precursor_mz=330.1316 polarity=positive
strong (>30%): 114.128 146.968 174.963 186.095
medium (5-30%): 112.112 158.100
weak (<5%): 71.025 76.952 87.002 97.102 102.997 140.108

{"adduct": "[M+H]+", "formula": "C14H23N3O2S2", "precursor_ion": "C14H24N3O2S2+", "groups": "amide; thioether; long alkyl chain", "smiles": "CC(C)Oc1nnc(SCC(=O)N2CCCCCCC2)s1", "instrument": "Bruker timsTOF Pro 2", "collision_energy": "40 eV"}
